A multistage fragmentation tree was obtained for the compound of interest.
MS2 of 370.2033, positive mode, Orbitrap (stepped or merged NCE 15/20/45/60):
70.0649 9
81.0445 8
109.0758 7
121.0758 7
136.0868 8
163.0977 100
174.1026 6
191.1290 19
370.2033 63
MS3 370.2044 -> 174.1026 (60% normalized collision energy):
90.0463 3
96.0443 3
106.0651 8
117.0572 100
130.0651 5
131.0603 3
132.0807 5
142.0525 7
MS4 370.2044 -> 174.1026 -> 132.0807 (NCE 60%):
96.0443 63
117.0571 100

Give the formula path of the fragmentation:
C20H25FN5O+ -(C10H13FN2O)-> C10H12N3+ -(CH2N2)-> C9H10N+
ADDUCT: [M+H]+
FORMULA: C20H24FN5O
SMILES: Cc1nc(C(=O)N2CCCc3cc(F)ccc32)nc(N2CCC(N)C2)c1C
